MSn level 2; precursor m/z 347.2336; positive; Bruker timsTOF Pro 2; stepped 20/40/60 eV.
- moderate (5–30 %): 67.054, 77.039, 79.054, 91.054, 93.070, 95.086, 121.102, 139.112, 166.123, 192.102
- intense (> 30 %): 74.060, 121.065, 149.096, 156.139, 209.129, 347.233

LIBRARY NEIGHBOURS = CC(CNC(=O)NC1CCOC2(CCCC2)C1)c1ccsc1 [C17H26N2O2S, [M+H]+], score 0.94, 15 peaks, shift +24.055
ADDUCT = [M+H]+
FORMULA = C20H30N2O3
FRAGMENTS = 209.129 C11H17N2O2+, 121.065 C8H9O+, 74.060 C3H8NO+
DIAGNOSTIC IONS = 91.054 = benzyl/tropylium
SMILES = COc1cccc(CC(C)NC(=O)NC2CCOC3(CCCC3)C2)c1
